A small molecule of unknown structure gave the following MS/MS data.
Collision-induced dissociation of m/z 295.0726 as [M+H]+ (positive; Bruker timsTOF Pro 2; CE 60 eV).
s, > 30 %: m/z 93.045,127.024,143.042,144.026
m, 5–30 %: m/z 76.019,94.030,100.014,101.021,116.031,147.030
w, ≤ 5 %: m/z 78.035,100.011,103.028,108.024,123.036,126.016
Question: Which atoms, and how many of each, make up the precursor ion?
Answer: C11H14F3N2O2S+
Question: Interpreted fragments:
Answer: 108.024 C6H3FN+; 76.019 C5H2N+
Question: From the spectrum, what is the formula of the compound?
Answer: C11H13F3N2O2S
Question: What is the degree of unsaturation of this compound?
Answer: 5
Question: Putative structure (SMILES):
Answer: CC1CC(NS(=O)(=O)c2ccc(C(F)(F)F)nc2)C1
